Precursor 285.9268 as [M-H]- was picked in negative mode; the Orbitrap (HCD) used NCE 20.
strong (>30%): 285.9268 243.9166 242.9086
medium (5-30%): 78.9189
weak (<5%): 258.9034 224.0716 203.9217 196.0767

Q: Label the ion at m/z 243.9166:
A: C8H4BrClNO-
Q: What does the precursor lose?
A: C2H2O (ketene) to 243.9166
Q: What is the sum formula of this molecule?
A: C10H7BrClNO2
Q: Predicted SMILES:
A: c1(OC(C)=O)c[nH]c2ccc(Br)c(Cl)c12
